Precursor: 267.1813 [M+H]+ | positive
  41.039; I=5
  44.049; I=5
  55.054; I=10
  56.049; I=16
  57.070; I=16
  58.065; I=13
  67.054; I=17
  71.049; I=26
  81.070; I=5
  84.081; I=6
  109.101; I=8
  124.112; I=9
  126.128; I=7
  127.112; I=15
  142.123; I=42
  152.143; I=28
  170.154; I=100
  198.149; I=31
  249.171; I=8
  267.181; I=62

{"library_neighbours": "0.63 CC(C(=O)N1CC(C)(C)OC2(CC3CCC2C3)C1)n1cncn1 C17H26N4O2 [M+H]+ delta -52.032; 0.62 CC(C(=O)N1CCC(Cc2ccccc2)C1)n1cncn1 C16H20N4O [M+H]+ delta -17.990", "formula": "C13H22N4O2", "precursor_ion": "C13H23N4O2+", "smiles": "CCCC1(CO)CCCN1C(=O)C(C)n1cncn1", "instrument": "Orbitrap ID-X, MSn scans merged into one pseudo-MS2", "collision_energy": "NCE 20/30/40/60 merged"}
